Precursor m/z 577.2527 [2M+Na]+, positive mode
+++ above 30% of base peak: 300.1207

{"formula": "C15H19NO4", "fragments": "300.1207 C15H19NNaO4+", "instrument": "Bruker timsTOF Pro 2", "collision_energy": "20/40/60 eV combined", "ccs": "230.2"}
